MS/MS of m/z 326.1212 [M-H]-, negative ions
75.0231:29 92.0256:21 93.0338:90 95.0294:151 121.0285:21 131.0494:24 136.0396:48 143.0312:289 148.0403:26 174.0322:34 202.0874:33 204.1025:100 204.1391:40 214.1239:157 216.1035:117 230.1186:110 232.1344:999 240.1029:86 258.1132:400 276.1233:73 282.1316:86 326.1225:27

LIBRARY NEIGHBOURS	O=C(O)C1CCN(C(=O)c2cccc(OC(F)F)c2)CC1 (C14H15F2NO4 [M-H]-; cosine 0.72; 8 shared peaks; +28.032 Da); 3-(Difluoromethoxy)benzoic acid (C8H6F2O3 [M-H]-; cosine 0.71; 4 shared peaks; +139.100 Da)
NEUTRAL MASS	327.1282
FORMULA	C16H19F2NO4
PRECURSOR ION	C16H18F2NO4-
FRAGMENTS	258.1132 C15H16NO3-, 232.1344 C14H18NO2-, 230.1186 C14H16NO2-, 216.1035 C13H14NO2-, 214.1239 C14H16NO-, 204.1025 C12H14NO2-, 143.0312 C7H5F2O-, 95.0294 C6H4F-
SMILES	O=C(O)CCC1CCCCN1C(=O)c1cccc(OC(F)F)c1
NAME	3-{1-[3-(difluoromethoxy)benzoyl]piperidin-2-yl}propanoic acid
INSTRUMENT	Bruker timsTOF Pro 2
COLLISION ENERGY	40 eV
CCS	170.2
